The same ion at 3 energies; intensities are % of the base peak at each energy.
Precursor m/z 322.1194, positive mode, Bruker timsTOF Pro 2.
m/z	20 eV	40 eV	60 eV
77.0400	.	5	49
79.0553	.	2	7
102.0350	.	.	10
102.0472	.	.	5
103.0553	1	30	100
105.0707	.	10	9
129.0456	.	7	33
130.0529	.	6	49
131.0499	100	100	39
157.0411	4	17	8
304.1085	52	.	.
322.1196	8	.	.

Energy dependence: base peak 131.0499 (C9H7O+) at low CE -> 103.0553 (C8H7+) at high CE.
{"adduct": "[M+H]+", "formula": "C18H15N3O3", "smiles": "O=C(O)c1ccc(CCNC(=O)c2ccc3nccnc3c2)cc1"}
